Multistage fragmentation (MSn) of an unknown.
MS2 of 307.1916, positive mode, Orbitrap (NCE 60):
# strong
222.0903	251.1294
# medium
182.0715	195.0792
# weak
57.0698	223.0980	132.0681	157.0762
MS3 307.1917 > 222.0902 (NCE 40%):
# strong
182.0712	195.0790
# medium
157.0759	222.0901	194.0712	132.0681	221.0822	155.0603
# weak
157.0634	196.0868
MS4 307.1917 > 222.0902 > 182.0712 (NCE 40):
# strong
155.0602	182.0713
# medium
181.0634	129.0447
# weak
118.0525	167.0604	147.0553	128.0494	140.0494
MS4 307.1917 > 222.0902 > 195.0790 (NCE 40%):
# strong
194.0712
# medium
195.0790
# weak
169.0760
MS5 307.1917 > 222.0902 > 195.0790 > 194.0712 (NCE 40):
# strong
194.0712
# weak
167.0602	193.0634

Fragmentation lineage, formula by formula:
C19H23N4+ -(C6H13)-> C13H10N4+ -(C2H2N)-> C11H8N3+
C19H23N4+ -(C6H13)-> C13H10N4+ -(CHN)-> C12H9N3+ -(H)-> C12H8N3+
ADDUCT: [M+H]+
FORMULA: C19H22N4
SMILES: CCCc1cc(NC(C)CC)n2c(nc3ccccc32)c1C#N
